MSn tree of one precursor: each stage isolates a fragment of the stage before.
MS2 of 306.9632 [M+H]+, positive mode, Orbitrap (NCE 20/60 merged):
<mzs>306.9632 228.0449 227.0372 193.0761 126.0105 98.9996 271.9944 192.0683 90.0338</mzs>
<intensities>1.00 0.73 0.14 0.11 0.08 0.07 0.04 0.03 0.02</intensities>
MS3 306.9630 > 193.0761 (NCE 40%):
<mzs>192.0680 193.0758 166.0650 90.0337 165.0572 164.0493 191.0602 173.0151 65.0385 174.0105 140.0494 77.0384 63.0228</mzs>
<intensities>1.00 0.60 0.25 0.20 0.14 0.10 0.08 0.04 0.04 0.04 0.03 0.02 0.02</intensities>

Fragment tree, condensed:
C13H9BrClN2+ -(BrCl)-> C13H9N2+
FORMULA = C13H8BrClN2
SMILES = Clc1ccc2nc(-c3cccc(Br)c3)[nH]c2c1
